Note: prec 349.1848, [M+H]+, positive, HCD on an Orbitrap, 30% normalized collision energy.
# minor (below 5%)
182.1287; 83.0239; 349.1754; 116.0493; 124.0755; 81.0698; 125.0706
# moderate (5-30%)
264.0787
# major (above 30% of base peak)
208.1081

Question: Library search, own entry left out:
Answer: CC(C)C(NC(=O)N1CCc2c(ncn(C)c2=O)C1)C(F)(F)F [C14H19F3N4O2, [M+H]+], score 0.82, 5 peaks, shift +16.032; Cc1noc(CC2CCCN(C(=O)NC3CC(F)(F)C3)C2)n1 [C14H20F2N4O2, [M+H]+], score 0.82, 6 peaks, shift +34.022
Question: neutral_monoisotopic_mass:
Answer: 348.1773
Question: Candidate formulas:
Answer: C15H23F3N4O2 (+0.6 ppm), C16H27F2N2O2P (-0.9 ppm), C16H28O8 (-2.6 ppm), C14H27F3O6 (+4.5 ppm); 21 CHNOPSFCl formulas within 5 ppm
Question: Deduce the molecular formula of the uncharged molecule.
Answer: C15H23F3N4O2
Question: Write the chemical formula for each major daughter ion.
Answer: 208.1081 C10H14N3O2+; 182.1287 C9H16N3O+
Question: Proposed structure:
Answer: Cc1noc(CC2CCCN(C(=O)NC(C(C)C)C(F)(F)F)C2)n1
